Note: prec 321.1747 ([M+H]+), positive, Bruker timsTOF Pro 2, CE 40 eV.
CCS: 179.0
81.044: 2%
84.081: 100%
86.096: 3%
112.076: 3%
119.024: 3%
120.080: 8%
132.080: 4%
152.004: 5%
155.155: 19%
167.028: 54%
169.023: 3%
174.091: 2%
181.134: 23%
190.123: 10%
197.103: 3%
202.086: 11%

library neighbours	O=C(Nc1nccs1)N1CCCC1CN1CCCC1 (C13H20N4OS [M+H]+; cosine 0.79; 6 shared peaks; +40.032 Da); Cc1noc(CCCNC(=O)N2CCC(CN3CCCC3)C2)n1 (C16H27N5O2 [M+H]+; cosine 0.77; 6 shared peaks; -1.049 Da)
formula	C16H24N4OS
rdbe	7
smiles	CSc1cc(NC(=O)N2CCC(CN3CCCC3)C2)ccn1
name	N-[2-(methylsulfanyl)pyridin-4-yl]-3-[(pyrrolidin-1-yl)methyl]pyrrolidine-1-carboxamide
